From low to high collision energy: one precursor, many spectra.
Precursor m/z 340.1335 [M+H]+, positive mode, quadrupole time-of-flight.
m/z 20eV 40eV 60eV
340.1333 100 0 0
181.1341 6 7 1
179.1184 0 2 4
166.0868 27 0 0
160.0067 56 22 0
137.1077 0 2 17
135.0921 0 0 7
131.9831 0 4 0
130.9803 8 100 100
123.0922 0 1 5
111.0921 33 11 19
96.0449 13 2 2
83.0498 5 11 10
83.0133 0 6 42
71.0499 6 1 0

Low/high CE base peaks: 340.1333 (C15H22N3O4S+) / 130.9803 (C4H3O3S+).
What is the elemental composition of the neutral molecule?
C15H21N3O4S
Identify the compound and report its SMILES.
n1(C)nc(C)c(C2OCCC2CNS(=O)(=O)c2ccco2)c1C
